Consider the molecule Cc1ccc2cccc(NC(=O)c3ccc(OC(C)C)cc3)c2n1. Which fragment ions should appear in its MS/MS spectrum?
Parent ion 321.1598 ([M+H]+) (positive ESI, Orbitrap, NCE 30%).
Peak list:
Ion m/z;RA (%);Ion
121.028;100;C7H5O2+
163.076;86;C10H11O2+
303.151;2;C20H19N2O+
